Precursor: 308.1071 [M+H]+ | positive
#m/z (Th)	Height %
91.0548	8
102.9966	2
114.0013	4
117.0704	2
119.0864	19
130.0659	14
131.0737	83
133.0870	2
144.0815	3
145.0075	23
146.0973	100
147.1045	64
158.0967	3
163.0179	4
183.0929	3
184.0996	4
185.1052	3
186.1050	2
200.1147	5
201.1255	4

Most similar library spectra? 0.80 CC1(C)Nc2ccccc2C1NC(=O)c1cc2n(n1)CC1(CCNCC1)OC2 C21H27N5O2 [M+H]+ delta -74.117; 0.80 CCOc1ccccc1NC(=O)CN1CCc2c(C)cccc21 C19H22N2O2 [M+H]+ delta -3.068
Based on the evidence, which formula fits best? C14H17N3O3S
Interpreted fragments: 147.1045 C10H13N+, 146.0973 C10H12N+, 145.0075 C4H5N2O2S+, 144.0815 C10H10N+, 131.0737 C9H9N+, 130.0659 C9H8N+, 119.0864 C9H11+, 91.0548 C7H7+
Give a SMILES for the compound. Cc1cc2c(cc1C)N(S(=O)(=O)c1c(N)noc1C)CC2
Instrument: Bruker timsTOF Pro 2
Which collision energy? 40 eV
Collision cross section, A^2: 168.6
